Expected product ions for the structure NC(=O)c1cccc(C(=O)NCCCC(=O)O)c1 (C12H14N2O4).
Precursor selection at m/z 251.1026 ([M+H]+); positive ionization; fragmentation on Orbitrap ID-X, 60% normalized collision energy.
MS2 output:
mz: 92.0492, int: 100 C6H6N+ / mz: 111.0437, int: 39 / mz: 148.0390, int: 36 C8H6NO2+ / mz: 65.0383, int: 30 / mz: 138.0547, int: 30 / mz: 103.0175, int: 21 C7H3O+ / mz: 120.0441, int: 19 C7H6NO+ / mz: 110.0598, int: 14 / mz: 75.0226, int: 13 C6H3+ / mz: 93.0332, int: 12 / mz: 121.0393, int: 8 / mz: 86.0597, int: 3 C4H8NO+
